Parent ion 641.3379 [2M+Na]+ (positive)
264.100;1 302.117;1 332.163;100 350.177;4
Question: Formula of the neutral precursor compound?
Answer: C17H24FNO3
Question: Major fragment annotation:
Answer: 332.163 C17H24FNNaO3+
Question: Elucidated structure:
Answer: COc1cc(F)c(C(=O)N(CC2CC2C)C(C)C)cc1OC
Question: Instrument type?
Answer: Bruker timsTOF Pro 2
Question: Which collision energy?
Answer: 60 eV
Question: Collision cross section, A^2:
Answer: 255.3
